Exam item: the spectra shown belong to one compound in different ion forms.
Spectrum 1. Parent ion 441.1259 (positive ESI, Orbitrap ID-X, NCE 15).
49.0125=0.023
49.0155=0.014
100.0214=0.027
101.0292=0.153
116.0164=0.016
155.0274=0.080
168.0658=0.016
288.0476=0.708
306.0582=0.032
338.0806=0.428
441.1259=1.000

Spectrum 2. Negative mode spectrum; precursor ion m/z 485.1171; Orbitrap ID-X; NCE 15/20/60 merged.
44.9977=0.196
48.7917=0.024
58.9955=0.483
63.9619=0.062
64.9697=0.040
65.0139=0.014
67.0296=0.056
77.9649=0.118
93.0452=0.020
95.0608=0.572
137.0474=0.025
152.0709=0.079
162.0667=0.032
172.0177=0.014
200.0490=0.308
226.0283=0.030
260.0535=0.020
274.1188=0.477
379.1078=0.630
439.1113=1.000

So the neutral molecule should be 440.1186 from 441.1259 as [M+H]+; 440.1189 from 485.1171 as [M+HCOO]-.
What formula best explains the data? C18H24N4O5S2. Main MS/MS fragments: from the [M+H]+ precursor, 338.0806 C14H16N3O5S+, 101.0292 C4H7NS+. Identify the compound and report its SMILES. CCn1cc(C(=O)Nc2cc(OC)cc(OC)c2)c(S(=O)(=O)N2CCSCC2)n1. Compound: N-(3,5-DIMETHOXYPHENYL)-1-ETHYL-3-(THIOMORPHOLINE-4-SULFONYL)-1H-PYRAZOLE-4-CARBOXAMIDE.
